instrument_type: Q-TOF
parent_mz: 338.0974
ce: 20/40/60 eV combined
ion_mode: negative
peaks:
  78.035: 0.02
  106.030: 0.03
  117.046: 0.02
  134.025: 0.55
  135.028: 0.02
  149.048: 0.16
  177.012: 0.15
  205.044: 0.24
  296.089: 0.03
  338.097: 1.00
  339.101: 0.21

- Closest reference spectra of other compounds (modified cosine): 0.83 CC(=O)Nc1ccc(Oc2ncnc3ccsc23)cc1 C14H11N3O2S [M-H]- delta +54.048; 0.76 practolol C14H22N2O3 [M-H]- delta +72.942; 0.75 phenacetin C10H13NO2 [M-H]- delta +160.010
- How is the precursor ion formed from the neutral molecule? [M-H]-
- Candidate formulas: C12H16F3N3O5 (+1.4 ppm), C18H17N3O2S (+1.6 ppm), C9H18ClN7O5 (-3.3 ppm), C10H21F4N3OS2 (-4.5 ppm), C12H19ClF5NO2 (+6.6 ppm); 73 CHNOPSFCl formulas within 10 ppm
- Provide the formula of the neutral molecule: C18H17N3O2S
- Does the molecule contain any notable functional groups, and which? amide, benzene ring, thiophene, pyrimidine
- Compound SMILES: CC(=O)Nc1ccc(Oc2ncnc3sc4c(c23)CCCC4)cc1
